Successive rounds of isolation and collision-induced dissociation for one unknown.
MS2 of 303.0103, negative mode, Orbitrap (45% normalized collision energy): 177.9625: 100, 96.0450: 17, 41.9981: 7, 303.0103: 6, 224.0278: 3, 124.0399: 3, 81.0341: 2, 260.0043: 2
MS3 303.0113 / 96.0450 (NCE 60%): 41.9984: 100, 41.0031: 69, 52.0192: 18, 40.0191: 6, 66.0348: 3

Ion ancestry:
C12H10Cl2FN2O2-, minus C7H4Cl2FNO gives C5H6NO-
{"adduct": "[M-H]-", "formula": "C12H11Cl2FN2O2", "smiles": "O=C1CCCC(C(=O)Nc2cc(Cl)c(F)c(Cl)c2)N1"}
